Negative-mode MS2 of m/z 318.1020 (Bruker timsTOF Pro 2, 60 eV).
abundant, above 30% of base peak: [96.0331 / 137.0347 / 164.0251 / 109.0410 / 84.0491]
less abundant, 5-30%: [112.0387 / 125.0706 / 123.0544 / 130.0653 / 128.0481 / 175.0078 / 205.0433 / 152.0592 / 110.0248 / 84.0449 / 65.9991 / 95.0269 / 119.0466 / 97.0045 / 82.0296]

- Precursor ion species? [M-H]-
- What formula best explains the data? C16H18ClN3O2
- Structural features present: urea, benzene ring, aryl chloride
- Deduced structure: CCc1onc(C)c1NC(=O)N1CCc2cc(Cl)ccc2C1
